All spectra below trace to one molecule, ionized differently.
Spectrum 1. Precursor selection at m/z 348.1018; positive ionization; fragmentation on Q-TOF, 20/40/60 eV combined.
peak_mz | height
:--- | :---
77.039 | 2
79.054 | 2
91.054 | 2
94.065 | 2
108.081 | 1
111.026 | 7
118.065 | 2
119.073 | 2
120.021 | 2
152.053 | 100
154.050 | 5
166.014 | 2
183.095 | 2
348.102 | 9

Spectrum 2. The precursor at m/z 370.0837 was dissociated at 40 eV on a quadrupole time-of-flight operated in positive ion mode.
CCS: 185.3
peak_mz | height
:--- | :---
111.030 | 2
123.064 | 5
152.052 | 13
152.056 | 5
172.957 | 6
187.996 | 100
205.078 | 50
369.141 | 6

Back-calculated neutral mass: 347.0945 from 348.1018 as [M+H]+, 347.0945 from 370.0837 as [M+Na]+.
1. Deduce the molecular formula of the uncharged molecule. C16H17N3O4S
2. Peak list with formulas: from the [M+H]+ precursor, 152.053 C8H10NS+
3. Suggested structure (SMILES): CN(Cc1nc2c(s1)CCCC2)C(=O)c1cccc([N+](=O)[O-])c1O
4. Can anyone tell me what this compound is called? 2-hydroxy-N-methyl-3-nitro-N-[(4,5,6,7-tetrahydro-1,3-benzothiazol-2-yl)methyl]benzamide
